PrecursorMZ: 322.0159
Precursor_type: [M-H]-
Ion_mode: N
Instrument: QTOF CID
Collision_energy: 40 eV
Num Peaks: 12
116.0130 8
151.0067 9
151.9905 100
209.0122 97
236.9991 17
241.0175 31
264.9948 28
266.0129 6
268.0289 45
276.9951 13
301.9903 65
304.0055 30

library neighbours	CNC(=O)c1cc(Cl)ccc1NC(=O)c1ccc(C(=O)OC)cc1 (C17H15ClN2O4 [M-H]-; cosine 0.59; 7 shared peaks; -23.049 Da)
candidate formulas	C14H11Cl2N3O2 (+1.1 ppm), C12H10ClN5O2S (-3.7 ppm), C10H4ClF2N9 (-4.5 ppm), C15H3F2N5O2 (-7.1 ppm), C11H15Cl2N3O2S (-9.4 ppm); 87 CHNOPSFCl formulas within 10 ppm
formula	C14H11Cl2N3O2
fragments	304.0055 C14H8Cl2N3O-; 276.9951 C13H7Cl2N2O-; 268.0289 C14H7ClN3O-; 264.9948 C12H7Cl2N2O-; 241.0175 C13H6ClN2O-; 236.9991 C11H7Cl2N2-; 209.0122 C9H6ClN2O2-; 151.9905 C7H3ClNO-
neutral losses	H2O (water) to 304.0055; CH3NO (formamide (or NH3 + CO)) to 276.9951
smiles	CNC(=O)c1cc(Cl)ccc1NC(=O)c1ccc(Cl)cn1
